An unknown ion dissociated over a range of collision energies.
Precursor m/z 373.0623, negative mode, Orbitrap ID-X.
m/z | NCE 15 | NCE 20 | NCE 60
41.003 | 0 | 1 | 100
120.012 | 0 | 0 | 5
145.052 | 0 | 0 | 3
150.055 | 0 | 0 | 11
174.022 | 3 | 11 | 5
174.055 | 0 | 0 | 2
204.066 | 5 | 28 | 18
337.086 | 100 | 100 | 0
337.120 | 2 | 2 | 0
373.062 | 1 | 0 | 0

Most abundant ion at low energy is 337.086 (C15H17N2O5S-); at high energy it is 41.003 (C2HO-).
ADDUCT	[M+Cl]-
FRAGMENTS	337.086 C15H17N2O5S-, 174.022 C6H8NO3S-, 41.003 C2HO-
FORMULA	C15H18N2O5S
SMILES	C(=O)(OC)c1ccc(NC(=O)C2CN(S(=O)(=O)C3CC3)C2)cc1
